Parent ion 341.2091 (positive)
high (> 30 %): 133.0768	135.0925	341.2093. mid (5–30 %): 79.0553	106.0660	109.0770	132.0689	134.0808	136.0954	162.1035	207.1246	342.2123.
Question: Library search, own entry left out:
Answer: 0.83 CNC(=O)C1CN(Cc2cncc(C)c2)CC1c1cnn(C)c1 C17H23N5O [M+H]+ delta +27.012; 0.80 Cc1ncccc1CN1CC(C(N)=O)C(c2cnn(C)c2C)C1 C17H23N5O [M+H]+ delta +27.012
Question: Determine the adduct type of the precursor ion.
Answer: [M+H]+
Question: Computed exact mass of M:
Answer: 340.2012
Question: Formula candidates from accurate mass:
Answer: C18H24N6O (+2.0 ppm), C17H29ClN4O (-3.4 ppm), C14H32N2O5S (-4.0 ppm), C14H30ClFN4O2 (-6.8 ppm), C12H29ClN6O3 (+8.4 ppm); 34 CHNOPSFCl formulas within 10 ppm
Question: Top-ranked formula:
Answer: C18H24N6O
Question: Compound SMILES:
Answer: Cc1c(C2CN(Cc3cnc(C4CC4)nc3)CC2C(N)=O)cnn1C
Question: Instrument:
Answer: Bruker timsTOF Pro 2
Question: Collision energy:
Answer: 20/40/60 eV combined
Question: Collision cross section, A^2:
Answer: 189.9
